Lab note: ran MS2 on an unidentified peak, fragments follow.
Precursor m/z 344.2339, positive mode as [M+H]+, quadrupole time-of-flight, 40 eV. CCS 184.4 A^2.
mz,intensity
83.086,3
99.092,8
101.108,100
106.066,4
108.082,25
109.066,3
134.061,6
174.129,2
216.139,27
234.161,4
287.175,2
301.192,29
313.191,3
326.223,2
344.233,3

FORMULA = C20H29N3O2
SMILES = CN1CCN(C(=O)Cc2cccc(NC(=O)CC3CCCC3)c2)CC1
NAME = 2-cyclopentyl-N-{3-[2-(4-methylpiperazin-1-yl)-2-oxoethyl]phenyl}acetamide
